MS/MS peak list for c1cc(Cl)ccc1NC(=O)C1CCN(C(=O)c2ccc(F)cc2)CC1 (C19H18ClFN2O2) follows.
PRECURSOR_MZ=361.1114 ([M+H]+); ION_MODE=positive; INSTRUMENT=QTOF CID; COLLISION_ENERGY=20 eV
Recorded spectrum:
123.0249 993 C7H4FO+
178.0431 85
206.0980 839 C12H13FNO+
221.0839 72 C12H14ClN2+
234.0931 999 C13H13FNO2+
361.1123 851 C19H19ClFN2O2+
CCS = 188.8
